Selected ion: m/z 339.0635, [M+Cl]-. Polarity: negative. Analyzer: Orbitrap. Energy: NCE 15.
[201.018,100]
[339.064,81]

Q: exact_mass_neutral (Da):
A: 304.0947
Q: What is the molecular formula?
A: C16H16O6
Q: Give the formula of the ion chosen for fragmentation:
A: C16H16ClO6-
Q: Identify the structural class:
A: Coumarins and derivatives
Q: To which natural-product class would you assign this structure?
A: Shikimates and Phenylpropanoids > Coumarins > Furocoumarins
Q: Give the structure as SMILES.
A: CC(C)(O)C(O)COc1c2ccoc2cc2oc(=O)ccc12
Q: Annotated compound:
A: Oxypeucedanin
